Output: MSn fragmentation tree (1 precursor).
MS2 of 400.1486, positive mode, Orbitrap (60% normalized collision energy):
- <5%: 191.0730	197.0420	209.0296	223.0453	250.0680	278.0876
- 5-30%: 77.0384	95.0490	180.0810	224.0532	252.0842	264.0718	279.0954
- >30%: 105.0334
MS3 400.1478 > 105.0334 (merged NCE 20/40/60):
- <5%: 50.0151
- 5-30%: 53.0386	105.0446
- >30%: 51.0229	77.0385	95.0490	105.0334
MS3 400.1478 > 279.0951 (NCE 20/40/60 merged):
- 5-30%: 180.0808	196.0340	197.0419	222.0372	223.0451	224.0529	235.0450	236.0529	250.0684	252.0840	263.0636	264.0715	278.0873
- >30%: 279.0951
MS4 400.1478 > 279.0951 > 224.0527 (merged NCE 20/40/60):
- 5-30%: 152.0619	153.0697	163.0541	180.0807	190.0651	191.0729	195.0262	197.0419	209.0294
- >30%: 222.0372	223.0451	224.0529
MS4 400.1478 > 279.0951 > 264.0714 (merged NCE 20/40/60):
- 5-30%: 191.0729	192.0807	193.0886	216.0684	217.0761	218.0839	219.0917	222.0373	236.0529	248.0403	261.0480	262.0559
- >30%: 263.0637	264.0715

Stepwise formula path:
C24H22N3OS+ -(C17H17N3S)-> C7H5O+
C24H22N3OS+ -(C7H7NO)-> C17H15N2S+ -(C3H5N)-> C14H10NS+
C24H22N3OS+ -(C7H7NO)-> C17H15N2S+ -(CH3)-> C16H12N2S+
1. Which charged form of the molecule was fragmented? [M+H]+
2. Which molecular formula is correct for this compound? C24H21N3OS
3. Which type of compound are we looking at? Benzenoids > Benzene and substituted derivatives > Benzoic acids and derivatives
4. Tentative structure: CCc1nc(-c2cccc(C)c2)c(-c2ccnc(NC(=O)c3ccccc3)c2)s1
